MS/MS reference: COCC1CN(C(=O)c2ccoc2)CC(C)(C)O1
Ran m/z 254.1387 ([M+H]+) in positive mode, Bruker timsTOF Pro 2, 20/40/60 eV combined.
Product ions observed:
strong (>30%): 95.013 254.139
medium (5-30%): 84.082 183.066 222.113 236.129
weak (<5%): 71.050 110.097 116.071 142.123
CCS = 153.3
